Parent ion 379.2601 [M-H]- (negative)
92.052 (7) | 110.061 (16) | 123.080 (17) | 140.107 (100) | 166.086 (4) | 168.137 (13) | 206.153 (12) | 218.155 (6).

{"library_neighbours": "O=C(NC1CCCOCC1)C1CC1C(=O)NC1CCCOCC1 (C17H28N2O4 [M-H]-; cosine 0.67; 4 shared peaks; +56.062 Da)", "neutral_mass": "380.2675", "formula": "C21H36N2O4", "rdbe": "5", "smiles": "C1CC1(CCOC)C(=O)NCC1(O)CCN(C(=O)C2(CC)CCCC2)CC1", "instrument": "Bruker timsTOF Pro 2", "collision_energy": "60 eV", "ccs": "203.5"}
